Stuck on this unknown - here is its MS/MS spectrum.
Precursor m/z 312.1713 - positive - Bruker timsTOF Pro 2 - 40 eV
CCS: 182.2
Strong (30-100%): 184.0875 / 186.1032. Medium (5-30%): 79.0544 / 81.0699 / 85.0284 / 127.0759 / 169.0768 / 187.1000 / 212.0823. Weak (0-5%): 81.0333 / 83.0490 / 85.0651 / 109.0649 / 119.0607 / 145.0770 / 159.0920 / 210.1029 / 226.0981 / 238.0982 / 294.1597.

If [M+H]+ is correct, the neutral compound is 312.1713 - 1.0073 = 311.1640 Da.
Mass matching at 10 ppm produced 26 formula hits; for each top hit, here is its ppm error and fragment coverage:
C9H23FN7O2P +1.7 ppm, 97%
C18H21N3O2 +2.1 ppm, 100%
C16H26NO3P -3.2 ppm, 100%
C8H19F2N9O2 +3.4 ppm, 99%
C17H26ClNO2 -3.8 ppm, 90%
Equal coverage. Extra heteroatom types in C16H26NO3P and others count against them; C18H21N3O2 stands (+2.1 ppm, RDBE 10).
Annotated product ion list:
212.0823 C12H10N3O+, loss of C6H12O
187.1000 C12H13NO+, loss of C6H9N2O
186.1032 C11H12N3+, loss of C7H10O2
184.0875 C11H10N3+, loss of C7H12O2
169.0768 C11H9N2+, loss of C7H13NO2
127.0759 C7H11O2+, loss of C11H11N3
85.0284 C4H5O2+, loss of C14H17N3
81.0699 C6H9+, loss of C12H13N3O2
79.0544 C6H7+, loss of C12H15N3O2
These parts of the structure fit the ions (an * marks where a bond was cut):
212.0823 *C(=O)Nc1ccc(-c2nccc(C)n2)cc1
186.1032 *Nc1ccc(-c2nccc(C)n2)cc1
184.0875 *Nc1ccc(-c2nccc(C)n2)cc1
169.0768 *c1ccc(-c2nccc(C)n2)cc1
The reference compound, Cc1ccnc(-c2ccc(NC(=O)CCC3CCCO3)cc2)n1, has the formula C18H21N3O2.
